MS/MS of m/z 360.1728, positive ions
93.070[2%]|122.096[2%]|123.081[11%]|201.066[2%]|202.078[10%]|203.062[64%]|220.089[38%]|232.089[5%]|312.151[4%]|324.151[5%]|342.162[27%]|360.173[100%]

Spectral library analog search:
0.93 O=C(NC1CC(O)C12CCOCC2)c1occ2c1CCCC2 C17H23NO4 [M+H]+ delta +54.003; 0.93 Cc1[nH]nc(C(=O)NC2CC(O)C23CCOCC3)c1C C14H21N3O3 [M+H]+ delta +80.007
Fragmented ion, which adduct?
[M+H]+
Possible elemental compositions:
C16H23F2N3O4 (-0.4 ppm), C21H26ClNO2 (+0.9 ppm), C19H22FN3O3 (+2.8 ppm), C27H21N (-5.2 ppm); 64 CHNOPSFCl formulas within 10 ppm
Which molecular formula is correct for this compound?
C19H22FN3O3
Major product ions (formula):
342.162 C19H21FN3O2+; 220.089 C11H11FN3O+; 203.062 C11H8FN2O+; 202.078 C11H9FN3+; 123.081 C8H11O+
Annotated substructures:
amide; alcohol; benzene ring; pyrazole; aryl fluoride
Give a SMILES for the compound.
Cc1cc(C(=O)NC2CC(O)C23CCOCC3)nn1-c1cccc(F)c1
Instrument:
Bruker timsTOF Pro 2
Collision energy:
20 eV
Collision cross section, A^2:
188.8
